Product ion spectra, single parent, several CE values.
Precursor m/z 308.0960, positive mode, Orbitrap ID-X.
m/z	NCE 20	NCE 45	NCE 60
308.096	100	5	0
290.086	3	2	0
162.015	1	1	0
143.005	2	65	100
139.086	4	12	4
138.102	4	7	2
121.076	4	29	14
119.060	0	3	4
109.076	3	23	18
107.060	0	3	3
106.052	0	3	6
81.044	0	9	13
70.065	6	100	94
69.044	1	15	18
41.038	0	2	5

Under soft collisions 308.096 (C15H16ClFN3O+) leads; under hard collisions 143.005 (C7H5ClF+) leads.
Question: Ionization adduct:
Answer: [M+H]+
Question: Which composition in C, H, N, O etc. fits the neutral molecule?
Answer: C15H15ClFN3O
Question: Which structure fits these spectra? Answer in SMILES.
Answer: O=C(Cc1c(F)cccc1Cl)N1CC(Cn2ccnc2)C1
